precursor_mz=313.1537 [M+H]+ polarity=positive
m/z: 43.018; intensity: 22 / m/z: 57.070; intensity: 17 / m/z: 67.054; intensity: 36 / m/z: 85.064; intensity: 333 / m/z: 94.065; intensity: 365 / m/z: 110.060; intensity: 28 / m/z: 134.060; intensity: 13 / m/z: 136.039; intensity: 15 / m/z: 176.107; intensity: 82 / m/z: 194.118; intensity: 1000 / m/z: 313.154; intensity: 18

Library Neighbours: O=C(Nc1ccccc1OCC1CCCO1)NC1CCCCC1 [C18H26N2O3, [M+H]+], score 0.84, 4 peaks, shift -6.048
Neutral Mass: 312.1474
Formula: C18H20N2O3
Groups: urea, benzene ring
Name: N-phenyl-N'-[2-(tetrahydro-2-furanylmethoxy)phenyl]urea
Smiles: O=C(Nc1ccccc1)Nc1ccccc1OCC1CCCO1
Instrument: Orbitrap ID-X
Collision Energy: NCE 20%
